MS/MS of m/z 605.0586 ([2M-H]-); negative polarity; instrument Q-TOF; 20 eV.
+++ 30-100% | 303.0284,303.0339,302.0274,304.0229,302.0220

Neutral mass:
303.0332
Which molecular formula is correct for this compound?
C12H14ClNO4S
